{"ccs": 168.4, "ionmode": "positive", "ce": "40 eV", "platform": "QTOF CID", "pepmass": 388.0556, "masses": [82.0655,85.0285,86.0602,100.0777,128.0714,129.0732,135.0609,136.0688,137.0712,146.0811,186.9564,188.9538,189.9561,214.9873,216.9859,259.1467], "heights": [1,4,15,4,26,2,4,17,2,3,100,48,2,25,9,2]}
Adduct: [M+H]+
Formula: C16H19BrFNO4
Smiles: CC(Cc1ccc(F)c(Br)c1)C(=O)N1CCOC(CC(=O)O)C1
